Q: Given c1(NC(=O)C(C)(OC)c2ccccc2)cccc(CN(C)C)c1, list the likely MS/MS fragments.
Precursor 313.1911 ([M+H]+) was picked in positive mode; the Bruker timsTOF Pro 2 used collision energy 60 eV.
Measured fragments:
> 193.0890[100]
> 165.0704[61]
> 192.0818[46]
> 178.0776[41]
> 220.0761[35]
> 135.0809[34]
> 103.0548[29]
> 221.0827[22]
> 130.0656[19]
> 208.1000[18]
> 206.0970[17]
> 207.1037[17]
Collision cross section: 186.0
